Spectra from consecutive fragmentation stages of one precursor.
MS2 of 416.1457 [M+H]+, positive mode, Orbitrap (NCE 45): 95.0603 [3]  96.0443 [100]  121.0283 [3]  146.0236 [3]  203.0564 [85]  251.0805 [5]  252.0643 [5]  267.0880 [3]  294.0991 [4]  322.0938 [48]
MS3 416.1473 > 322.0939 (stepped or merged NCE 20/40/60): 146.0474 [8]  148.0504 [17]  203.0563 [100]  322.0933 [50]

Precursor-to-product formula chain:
C21H18N7O3+ -(C5H6N2)-> C16H12N5O3+
Which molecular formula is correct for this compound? C21H17N7O3. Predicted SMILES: Cc1c(C(=O)Nc2cccc(C(=O)Nc3ccncc3)c2)cnn1-c1ccc(=O)[nH]n1.
